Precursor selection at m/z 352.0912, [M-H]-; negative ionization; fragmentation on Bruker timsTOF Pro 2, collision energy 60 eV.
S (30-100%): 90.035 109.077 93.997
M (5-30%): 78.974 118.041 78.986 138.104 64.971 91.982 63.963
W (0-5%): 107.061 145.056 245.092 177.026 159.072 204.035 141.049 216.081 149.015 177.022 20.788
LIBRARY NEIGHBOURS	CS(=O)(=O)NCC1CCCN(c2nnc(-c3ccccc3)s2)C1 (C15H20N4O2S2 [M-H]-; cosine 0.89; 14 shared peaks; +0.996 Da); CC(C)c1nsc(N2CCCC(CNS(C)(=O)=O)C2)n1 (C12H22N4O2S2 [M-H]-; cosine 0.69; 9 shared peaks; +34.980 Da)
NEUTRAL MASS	353.0980
FORMULA	C14H19N5O2S2
SMILES	CS(=O)(=O)NCC1CCCN(c2nnc(-c3ccccn3)s2)C1
